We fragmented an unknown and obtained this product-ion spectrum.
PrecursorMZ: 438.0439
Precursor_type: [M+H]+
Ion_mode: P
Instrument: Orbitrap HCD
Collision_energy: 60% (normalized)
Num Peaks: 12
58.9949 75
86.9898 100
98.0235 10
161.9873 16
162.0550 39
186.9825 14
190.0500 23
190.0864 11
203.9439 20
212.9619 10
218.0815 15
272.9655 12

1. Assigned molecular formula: C19H17Cl2N3O3S
2. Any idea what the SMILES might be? CCOc1ccc(NC(=O)C2CC(=O)N=C(Nc3ccc(Cl)c(Cl)c3)S2)cc1
